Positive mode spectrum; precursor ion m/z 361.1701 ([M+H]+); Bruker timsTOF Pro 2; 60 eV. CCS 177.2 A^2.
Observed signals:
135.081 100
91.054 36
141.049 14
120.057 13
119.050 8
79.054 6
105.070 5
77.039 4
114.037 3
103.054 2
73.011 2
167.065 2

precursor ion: C18H25N4O2S+
fragments: 141.049 C6H9N2S+, 135.081 C9H11O+, 120.057 C6H6N3+, 119.050 C8H7O+, 105.070 C8H9+, 91.054 C7H7+, 79.054 C6H7+, 77.039 C6H5+
formula: C18H24N4O2S
smiles: N1(c2nc(C)cs2)CCN(C(=O)NCc2ccc(OC)c(C)c2)CC1
